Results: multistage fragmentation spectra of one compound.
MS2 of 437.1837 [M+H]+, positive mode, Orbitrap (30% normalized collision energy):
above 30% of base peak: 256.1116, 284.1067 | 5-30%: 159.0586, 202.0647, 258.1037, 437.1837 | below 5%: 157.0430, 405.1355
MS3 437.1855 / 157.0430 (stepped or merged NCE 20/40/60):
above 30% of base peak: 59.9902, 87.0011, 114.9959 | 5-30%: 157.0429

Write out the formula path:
C20H29N4O5S+, minus C14H20N2O4 gives C6H9N2OS+
Q: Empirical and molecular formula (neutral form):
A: C20H28N4O5S
Q: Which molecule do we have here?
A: N-(3,5-DIMETHOXYPHENYL)-1-{[1-(PROPAN-2-YL)-1H-IMIDAZOL-4-YL]SULFONYL}PIPERIDINE-4-CARBOXAMIDE
Q: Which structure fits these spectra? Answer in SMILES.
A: COc1cc(NC(=O)C2CCN(S(=O)(=O)c3cn(C(C)C)cn3)CC2)cc(OC)c1
